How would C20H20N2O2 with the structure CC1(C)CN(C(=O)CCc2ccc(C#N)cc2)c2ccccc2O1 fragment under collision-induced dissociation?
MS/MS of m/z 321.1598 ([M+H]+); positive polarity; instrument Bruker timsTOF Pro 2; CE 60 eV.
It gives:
       M/Z  Intensity      label
================================
    77.039         25      C6H5+
    80.050         23     C5H6N+
    89.039          8      C7H5+
    91.055          5      C7H7+
    92.050          8     C6H6N+
   103.055        100      C8H7+
   108.045          9    C6H6NO+
   109.053         47    C6H7NO+
   116.050         23     C8H6N+
   120.045         34    C7H6NO+
   122.061          4    C7H8NO+
   128.050          5     C9H6N+
   130.065         62     C9H8N+
   134.061          4    C8H8NO+
   164.107          7  C10H14NO+
